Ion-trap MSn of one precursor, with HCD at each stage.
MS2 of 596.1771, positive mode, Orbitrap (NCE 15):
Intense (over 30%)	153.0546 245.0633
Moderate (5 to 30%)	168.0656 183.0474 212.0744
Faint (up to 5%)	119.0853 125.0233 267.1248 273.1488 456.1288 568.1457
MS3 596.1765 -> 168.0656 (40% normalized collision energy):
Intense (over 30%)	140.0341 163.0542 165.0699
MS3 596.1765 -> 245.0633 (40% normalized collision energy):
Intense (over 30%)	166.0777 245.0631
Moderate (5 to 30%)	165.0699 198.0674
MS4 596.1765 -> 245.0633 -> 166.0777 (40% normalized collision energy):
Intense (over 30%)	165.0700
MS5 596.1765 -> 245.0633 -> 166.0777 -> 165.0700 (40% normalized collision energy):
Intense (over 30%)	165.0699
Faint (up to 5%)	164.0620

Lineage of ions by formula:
C31H34NO7S2+ -(C23H24O4S2)-> C8H10NO3+
C31H34NO7S2+ -(C17H21NO5S)-> C14H13O2S+ -(CH3O2S)-> C13H10+ -(H)-> C13H9+
ADDUCT	[M+H]+
FORMULA	C31H33NO7S2
SMILES	CCOC(=O)c1ccc(CN(Cc2ccc(-c3cccc(S(C)(=O)=O)c3)cc2)S(=O)(=O)c2c(C)cc(C)cc2C)o1
